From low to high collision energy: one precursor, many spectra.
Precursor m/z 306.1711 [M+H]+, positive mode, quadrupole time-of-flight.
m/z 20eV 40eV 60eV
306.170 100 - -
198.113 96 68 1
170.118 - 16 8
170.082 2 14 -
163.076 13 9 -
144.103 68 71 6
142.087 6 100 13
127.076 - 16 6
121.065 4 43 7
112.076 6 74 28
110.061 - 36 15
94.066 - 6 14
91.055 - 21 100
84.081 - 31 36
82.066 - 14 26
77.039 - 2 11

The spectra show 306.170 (C17H24NO4+) as the strongest signal at low energy, with 91.055 (C7H7+) taking its place at high energy.
{"formula": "C17H23NO4", "smiles": "COC(=O)C1CCN(C(=O)CCOc2ccc(C)cc2)CC1"}
